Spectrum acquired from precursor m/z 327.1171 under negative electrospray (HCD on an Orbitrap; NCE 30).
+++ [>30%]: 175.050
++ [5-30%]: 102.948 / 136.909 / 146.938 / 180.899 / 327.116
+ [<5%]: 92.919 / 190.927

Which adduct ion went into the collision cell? [M-H]-. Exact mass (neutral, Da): 328.1245. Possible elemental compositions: C18H20N2O2S (-0.5 ppm), C16H22FO4P (+1.2 ppm), C15H24ClF3S (+1.3 ppm), C11H20N8S2 (-2.6 ppm); 28 CHNOPSFCl formulas within 5 ppm. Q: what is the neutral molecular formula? C18H20N2O2S.
